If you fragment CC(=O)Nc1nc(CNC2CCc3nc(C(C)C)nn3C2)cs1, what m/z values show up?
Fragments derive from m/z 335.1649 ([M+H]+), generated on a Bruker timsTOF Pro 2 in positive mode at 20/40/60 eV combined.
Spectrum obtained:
68.050:2 70.995:6 86.006:5 96.045:3 113.017:92 138.103:6 148.087:3 149.094:2 155.028:50 157.024:2 164.119:18 181.146:30 335.166:100
CCS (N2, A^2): 172.5
